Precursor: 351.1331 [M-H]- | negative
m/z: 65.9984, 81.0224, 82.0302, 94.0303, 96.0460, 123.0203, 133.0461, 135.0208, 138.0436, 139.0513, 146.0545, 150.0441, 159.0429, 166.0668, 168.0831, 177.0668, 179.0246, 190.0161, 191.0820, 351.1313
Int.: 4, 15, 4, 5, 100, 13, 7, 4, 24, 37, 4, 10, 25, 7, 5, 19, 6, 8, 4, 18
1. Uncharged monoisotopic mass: 352.1399
2. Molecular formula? C18H19F3N2O2
3. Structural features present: amide; benzene ring; trifluoromethyl
4. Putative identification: 3,5-dimethyl-N-{2-[2-(trifluoromethyl)phenyl]cyclopentyl}-1,2-oxazole-4-carboxamide
5. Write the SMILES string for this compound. Cc1noc(C)c1C(=O)NC1CCCC1c1ccccc1C(F)(F)F
6. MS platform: Bruker timsTOF Pro 2
7. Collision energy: 40 eV
8. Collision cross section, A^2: 178.6
